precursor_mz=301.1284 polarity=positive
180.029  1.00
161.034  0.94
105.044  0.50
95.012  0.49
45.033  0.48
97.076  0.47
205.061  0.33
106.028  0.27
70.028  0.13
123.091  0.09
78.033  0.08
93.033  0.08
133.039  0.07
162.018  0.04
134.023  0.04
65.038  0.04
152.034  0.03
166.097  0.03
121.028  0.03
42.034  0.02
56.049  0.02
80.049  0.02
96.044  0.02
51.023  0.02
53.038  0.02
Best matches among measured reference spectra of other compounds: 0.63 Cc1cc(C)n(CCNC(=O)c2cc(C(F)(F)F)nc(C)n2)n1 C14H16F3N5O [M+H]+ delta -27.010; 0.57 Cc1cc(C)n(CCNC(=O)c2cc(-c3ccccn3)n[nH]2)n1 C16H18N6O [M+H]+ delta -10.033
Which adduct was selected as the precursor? [M+H]+
Neutral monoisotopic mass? 300.1222
Formula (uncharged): C15H16N4O3
What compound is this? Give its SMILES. Cc1cc(C)n(CCNC(=O)c2cc(-c3ccco3)on2)n1
Instrument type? Orbitrap ID-X
Collision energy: NCE 60%
